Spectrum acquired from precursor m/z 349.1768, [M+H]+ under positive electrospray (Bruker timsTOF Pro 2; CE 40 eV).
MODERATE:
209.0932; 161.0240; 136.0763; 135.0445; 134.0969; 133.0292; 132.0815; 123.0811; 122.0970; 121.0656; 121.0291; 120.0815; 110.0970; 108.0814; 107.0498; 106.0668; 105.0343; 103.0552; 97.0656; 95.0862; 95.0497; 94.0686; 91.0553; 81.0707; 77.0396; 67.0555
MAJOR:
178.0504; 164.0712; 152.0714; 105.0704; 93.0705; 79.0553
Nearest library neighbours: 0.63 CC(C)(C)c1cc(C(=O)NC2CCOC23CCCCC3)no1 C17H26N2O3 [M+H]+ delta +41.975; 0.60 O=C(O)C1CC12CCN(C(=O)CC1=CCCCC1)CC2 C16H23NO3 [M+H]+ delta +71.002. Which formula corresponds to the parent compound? C18H24N2O5. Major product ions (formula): 178.0504 C9H8NO3+; 164.0712 C9H10NO2+; 152.0714 C8H10NO2+; 121.0656 C8H9O+; 105.0704 C8H9+; 93.0705 C7H9+; 79.0553 C6H7+; 77.0396 C6H5+. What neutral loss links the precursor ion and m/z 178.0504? C9H17NO2. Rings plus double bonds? 8. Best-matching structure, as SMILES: O(CC(=O)NC1CC(O)C12CCOCC2)c1cccc(C(=O)NC)c1.
